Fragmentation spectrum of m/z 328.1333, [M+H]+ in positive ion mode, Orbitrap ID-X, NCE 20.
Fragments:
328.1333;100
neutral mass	327.1266
formula	C15H17N7S
precursor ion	C15H18N7S+
